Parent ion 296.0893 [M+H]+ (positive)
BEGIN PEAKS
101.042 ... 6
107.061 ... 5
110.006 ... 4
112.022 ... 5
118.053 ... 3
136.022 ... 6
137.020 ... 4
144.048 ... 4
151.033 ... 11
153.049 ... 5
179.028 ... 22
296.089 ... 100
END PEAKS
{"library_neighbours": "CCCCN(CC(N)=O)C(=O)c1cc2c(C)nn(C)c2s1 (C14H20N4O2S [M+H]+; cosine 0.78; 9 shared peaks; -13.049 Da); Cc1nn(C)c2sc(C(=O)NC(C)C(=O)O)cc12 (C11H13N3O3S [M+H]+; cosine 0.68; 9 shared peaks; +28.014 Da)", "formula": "C13H17N3OS2", "fragments": "179.028 C8H7N2OS+, 153.049 C7H9N2S+, 151.033 C7H7N2S+, 136.022 C7H6NS+, 101.042 C5H9S+", "rdbe": "7", "groups": "amide, thioether, thiophene, pyrazole", "smiles": "Cc1nn(C)c2sc(C(=O)N3CCCSCC3)cc12", "name": "4-{1,3-dimethyl-1H-thieno[2,3-c]pyrazole-5-carbonyl}-1,4-thiazepane", "instrument": "Bruker timsTOF Pro 2", "collision_energy": "stepped 20/40/60 eV", "ccs": "171.8"}
